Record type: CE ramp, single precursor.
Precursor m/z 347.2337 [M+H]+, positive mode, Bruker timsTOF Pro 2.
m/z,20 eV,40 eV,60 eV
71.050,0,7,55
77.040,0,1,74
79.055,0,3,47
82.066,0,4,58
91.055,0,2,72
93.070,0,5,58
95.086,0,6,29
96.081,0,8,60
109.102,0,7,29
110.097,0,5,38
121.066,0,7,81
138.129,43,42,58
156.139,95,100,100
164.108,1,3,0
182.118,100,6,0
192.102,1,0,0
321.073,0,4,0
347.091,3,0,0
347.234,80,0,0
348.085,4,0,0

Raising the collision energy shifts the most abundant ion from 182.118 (C10H16NO2+) to 156.139 (C9H18NO+).
fragments	182.118 C10H16NO2+; 156.139 C9H18NO+; 138.129 C9H16N+; 121.066 C8H9O+; 110.097 C7H12N+; 109.102 C8H13+; 96.081 C6H10N+; 95.086 C7H11+
formula	C20H30N2O3
smiles	CCOc1cccc(CCNC(=O)N2CCC(C3CCCO3)CC2)c1
